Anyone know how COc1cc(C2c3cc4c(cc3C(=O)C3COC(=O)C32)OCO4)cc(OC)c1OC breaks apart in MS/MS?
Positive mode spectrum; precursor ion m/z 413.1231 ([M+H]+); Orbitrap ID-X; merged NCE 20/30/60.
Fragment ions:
>30%: 131.0497 [C9H7O+] 143.0496 [C10H7O+] 169.0852 189.0551 [C11H9O3+] 201.0541 [C12H9O3+] 217.0495 [C12H9O4+] 245.0442 [C13H9O5+]
5-30%: 115.0546 [C9H7+]
